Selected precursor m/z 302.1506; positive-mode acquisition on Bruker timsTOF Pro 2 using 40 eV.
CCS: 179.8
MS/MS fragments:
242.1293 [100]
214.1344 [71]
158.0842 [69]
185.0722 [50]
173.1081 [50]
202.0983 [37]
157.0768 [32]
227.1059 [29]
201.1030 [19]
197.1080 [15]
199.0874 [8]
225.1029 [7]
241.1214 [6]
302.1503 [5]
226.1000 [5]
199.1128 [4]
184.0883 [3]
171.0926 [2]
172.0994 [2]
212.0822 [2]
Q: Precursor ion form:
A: [M+H]+
Q: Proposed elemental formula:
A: C16H19N3O3
Q: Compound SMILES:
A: c1(C)nc2ccc(C(=O)NC(C)(C)C(=O)OC)cc2nc1C
